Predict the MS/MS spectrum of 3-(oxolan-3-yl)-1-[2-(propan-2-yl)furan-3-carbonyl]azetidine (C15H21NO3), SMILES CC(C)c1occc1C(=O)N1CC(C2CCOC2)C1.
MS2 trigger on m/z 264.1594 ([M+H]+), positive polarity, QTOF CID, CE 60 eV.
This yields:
mz,intensity,formula
79.055,999,C6H7+
94.042,960,C6H6O+
137.061,650,C8H9O2+
77.040,641,C6H5+
81.071,445,C6H9+
122.037,397,C7H6O2+
91.056,323,C7H7+
95.014,243,C5H3O2+
109.066,213,C7H9O+
109.029,185,C6H5O2+
135.045,123,C8H7O2+
81.035,106,C5H5O+
120.045,65,C7H6NO+
119.050,62,C8H7O+
107.051,52,C7H7O+
121.029,38,C7H5O2+
80.027,37,C5H4O+
66.048,30,C5H6+
93.034,22,C6H5O+
